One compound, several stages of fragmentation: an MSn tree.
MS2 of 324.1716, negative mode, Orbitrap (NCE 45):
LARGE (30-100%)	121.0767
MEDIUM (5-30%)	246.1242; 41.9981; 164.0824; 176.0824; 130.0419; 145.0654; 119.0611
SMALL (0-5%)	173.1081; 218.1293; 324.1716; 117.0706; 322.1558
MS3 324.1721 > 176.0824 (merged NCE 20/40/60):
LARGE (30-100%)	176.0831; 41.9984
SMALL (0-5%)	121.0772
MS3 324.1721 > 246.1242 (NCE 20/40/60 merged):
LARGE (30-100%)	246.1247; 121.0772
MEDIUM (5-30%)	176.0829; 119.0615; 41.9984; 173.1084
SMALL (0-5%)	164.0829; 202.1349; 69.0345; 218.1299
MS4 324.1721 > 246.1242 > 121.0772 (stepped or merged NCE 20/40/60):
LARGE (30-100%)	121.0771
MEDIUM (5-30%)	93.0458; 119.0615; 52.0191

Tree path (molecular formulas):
C19H22N3O2- -(C10H12O)-> C9H10N3O-
C19H22N3O2- -(C6H6)-> C13H16N3O2- -(C6H7NO2)-> C7H9N2-
{"adduct": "[M-H]-", "formula": "C19H23N3O2", "smiles": "O=C(NCC1(C(O)c2ccccc2)CC1)c1n[nH]c2c1CCCC2"}
